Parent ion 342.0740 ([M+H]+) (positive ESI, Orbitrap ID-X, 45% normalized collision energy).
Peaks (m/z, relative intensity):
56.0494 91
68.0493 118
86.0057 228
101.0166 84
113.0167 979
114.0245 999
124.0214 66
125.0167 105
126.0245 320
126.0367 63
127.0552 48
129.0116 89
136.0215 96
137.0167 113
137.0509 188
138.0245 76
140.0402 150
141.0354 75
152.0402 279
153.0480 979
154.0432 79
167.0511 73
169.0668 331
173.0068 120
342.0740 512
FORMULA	C14H16FN3O2S2
SMILES	Cc1cc(S(=O)(=O)NC2CCN(c3nccs3)C2)ccc1F
